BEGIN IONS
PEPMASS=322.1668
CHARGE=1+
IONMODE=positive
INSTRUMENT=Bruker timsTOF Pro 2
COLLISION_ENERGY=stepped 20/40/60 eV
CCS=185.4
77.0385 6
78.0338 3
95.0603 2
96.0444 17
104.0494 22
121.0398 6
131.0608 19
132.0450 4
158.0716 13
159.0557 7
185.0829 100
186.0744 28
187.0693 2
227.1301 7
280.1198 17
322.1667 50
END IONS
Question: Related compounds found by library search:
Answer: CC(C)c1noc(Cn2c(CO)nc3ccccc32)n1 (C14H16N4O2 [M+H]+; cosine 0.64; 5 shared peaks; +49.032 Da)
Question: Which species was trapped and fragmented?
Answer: [M+H]+
Question: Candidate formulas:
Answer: C18H19N5O (+1.8 ppm), C14H27NO5S (-4.6 ppm), C12H21F2N5O3 (-5.4 ppm), C13H19F4N5 (+5.8 ppm), C15H25F2NO2S (+6.6 ppm); 27 CHNOPSFCl formulas within 10 ppm
Question: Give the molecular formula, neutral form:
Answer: C18H19N5O
Question: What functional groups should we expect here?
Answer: amide, benzene ring, pyridine
Question: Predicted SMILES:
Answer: Cc1cc(C(=O)N(c2cccnc2)C(C)C)ccc1-n1cncn1
Question: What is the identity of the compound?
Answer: 3-methyl-N-(propan-2-yl)-N-(pyridin-3-yl)-4-(1H-1,2,4-triazol-1-yl)benzamide
